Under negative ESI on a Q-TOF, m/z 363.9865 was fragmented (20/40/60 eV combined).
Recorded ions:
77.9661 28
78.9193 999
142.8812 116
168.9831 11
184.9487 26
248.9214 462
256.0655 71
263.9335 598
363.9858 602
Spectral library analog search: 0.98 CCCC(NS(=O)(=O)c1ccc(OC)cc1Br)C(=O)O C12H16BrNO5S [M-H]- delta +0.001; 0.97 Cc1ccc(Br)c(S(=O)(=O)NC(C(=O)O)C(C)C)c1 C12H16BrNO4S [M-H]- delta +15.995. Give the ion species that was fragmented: [M-H]-. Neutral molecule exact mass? 364.9933. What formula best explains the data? C12H16BrNO5S. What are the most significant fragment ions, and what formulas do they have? 263.9335 C7H7BrNO3S-, 248.9214 C7H6BrO3S-, 78.9193 Br-. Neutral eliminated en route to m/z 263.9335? C5H8O2. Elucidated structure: COc1ccc(S(=O)(=O)NC(C(=O)O)C(C)C)c(Br)c1.
